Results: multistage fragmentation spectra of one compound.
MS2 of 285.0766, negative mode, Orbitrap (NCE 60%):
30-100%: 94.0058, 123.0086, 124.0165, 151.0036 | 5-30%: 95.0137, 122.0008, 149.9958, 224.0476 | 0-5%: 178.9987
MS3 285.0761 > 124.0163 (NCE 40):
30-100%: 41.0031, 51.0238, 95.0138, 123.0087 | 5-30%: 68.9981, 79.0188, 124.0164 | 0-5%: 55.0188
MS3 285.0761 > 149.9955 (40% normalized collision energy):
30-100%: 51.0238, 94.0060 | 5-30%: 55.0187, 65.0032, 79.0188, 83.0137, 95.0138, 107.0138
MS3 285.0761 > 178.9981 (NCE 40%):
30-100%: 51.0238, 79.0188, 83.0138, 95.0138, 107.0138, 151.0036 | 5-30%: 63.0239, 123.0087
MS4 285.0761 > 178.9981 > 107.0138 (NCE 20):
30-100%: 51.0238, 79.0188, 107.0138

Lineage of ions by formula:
C16H13O5- -(C10H9O2)-> C6H4O3-
C16H13O5- -(C9H11O)-> C7H2O4-
C16H13O5- -(C8H10)-> C8H3O5- -(C2O3)-> C6H3O2-
ADDUCT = [M-H]-
FORMULA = C16H14O5
SMILES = COc1cc2c(cc1O)OC(c1ccccc1)C(O)C2=O
NAME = 7-Hydroxy-6-methoxydihydroflavonol
REPORTED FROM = Dalbergia ecastaphyllum
